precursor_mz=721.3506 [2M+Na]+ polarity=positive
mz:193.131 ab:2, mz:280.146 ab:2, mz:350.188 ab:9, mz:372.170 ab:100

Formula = C18H24FN3O3
Precursor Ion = C36H48F2N6NaO6+
Smiles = Cc1ccc(F)c(NC(=O)C(=O)N2CCCC(NC(=O)C(C)C)C2)c1
Instrument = Bruker timsTOF Pro 2
Collision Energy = 20/40/60 eV combined
Ccs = 259.6
